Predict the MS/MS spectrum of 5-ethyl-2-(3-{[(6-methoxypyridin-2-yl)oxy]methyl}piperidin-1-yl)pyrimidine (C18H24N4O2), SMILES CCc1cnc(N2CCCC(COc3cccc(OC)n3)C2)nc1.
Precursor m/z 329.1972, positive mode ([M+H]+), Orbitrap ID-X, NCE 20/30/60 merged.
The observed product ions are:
mz,intensity
81.0695,3
124.0864,2
136.0865,8
150.1022,90
162.1021,2
176.1180,4
204.1494,100
329.1966,11
